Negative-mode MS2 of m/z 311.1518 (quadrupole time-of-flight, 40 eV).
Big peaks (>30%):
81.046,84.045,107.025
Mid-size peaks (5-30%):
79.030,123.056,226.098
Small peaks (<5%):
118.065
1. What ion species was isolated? [M-H]-
2. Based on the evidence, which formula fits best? C17H20N4O2
3. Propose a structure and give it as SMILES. O=C(Cc1ccn[nH]1)NC(CN1CCCC1=O)c1ccccc1
